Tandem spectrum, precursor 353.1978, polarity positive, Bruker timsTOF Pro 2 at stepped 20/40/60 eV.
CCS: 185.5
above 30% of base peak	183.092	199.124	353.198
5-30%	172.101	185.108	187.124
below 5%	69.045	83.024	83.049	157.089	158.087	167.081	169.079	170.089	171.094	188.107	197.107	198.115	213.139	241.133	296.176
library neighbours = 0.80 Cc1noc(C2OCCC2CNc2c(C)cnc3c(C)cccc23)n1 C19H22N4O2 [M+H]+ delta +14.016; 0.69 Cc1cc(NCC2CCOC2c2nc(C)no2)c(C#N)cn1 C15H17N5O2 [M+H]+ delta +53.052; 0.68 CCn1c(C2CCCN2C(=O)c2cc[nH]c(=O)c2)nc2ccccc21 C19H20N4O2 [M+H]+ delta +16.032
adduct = [M+H]+
formula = C20H24N4O2
precursor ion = C20H25N4O2+
fragments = 199.124 C13H15N2+, 187.124 C12H15N2+, 185.108 C12H13N2+, 183.092 C12H11N2+, 172.101 C11H12N2+, 83.049 C5H7O+, 83.024 C3H3N2O+
smiles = CCc1c(C)nc2ccccc2c1NCC1CCOC1c1nc(C)no1
name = 3-ethyl-2-methyl-N-{[(2S,3S)-2-(3-methyl-1,2,4-oxadiazol-5-yl)oxolan-3-yl]methyl}quinolin-4-amine
